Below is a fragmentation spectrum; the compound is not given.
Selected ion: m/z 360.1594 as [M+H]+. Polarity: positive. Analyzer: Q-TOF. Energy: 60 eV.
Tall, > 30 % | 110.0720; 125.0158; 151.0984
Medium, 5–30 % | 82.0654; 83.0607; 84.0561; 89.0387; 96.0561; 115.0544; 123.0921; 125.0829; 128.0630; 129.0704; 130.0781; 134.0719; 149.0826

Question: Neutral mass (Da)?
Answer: 359.1513
Question: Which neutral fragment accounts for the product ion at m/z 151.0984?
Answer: C11H12ClNO
Question: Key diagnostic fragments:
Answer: 125.0158 = chlorobenzyl
Question: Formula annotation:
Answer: C18H22ClN5O
Question: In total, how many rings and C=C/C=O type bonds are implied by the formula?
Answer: 10
Question: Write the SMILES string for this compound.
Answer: Cc1nnc2n1CC(C(=O)N1CC(Cc3ccccc3Cl)C1)N(C)C2
